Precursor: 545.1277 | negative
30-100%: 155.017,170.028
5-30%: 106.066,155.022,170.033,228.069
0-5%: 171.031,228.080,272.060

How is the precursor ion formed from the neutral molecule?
[2M-H]-
Molecular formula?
C11H15NO5S
Assign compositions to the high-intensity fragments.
228.069 C10H14NO3S-; 170.028 C7H8NO2S-; 155.017 C7H7O2S-
Degree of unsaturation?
5
Name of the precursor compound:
3-[(2-hydroxypropyl)sulfamoyl]-4-methylbenzoic acid
Proposed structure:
Cc1ccc(C(=O)O)cc1S(=O)(=O)NCC(C)O
Which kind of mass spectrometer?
Bruker timsTOF Pro 2
Collision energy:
60 eV
Collision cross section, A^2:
218.0
